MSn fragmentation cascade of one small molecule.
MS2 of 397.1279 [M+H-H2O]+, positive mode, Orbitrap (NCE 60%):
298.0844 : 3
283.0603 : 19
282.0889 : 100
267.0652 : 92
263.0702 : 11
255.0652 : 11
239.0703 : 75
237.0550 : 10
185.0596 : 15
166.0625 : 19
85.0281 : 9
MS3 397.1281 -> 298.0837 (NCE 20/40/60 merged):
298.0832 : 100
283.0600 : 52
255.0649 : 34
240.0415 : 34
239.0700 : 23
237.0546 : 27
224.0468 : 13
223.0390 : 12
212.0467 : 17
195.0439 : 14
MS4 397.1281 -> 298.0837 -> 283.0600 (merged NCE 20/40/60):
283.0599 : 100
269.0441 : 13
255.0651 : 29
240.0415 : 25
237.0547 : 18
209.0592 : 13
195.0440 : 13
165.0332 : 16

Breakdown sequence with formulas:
C22H21O7+ -(C5H7O2)-> C17H14O5+ -(CH3)-> C16H11O5+
What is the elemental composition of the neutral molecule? C22H22O8. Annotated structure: COc1cc(C2c3cc4c(cc3C(O)C3COC(=O)C23)OCO4)cc(OC)c1OC.
